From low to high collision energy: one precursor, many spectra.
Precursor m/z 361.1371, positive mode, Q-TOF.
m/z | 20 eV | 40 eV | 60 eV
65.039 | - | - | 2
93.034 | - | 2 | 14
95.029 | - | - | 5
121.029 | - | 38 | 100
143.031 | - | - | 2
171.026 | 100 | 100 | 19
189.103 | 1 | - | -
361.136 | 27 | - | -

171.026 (C8H5F2O2+) is most intense at low collision energy but is overtaken by 121.029 (C7H5O2+) at high collision energy.
Precursor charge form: [M+H]+. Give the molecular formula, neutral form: C19H18F2N2O3. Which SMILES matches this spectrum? CN(C(=O)c1ccc(OC(F)F)cc1)C1CCN(c2ccccc2)C1=O. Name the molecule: 4-(difluoromethoxy)-N-methyl-N-(2-oxo-1-phenylpyrrolidin-3-yl)benzamide.
